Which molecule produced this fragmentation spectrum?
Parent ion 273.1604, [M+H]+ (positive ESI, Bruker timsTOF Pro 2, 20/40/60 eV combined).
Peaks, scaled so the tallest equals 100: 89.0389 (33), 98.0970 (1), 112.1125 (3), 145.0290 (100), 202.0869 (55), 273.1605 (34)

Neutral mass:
272.1525
Which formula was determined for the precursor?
C16H21N2O2+
Main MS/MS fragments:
202.0869 C12H12NO2+; 145.0290 C9H5O2+; 89.0389 C7H5+
State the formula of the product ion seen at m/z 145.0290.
C9H5O2+
What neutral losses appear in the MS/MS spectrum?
C4H9N (pyrrolidine) to 202.0869
What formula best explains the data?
C16H20N2O2
How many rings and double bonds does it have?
8
Functional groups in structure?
amide; tertiary amine; benzene ring; pyrrolidine; furan
Proposed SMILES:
CC(CNC(=O)c1cc2ccccc2o1)N1CCCC1
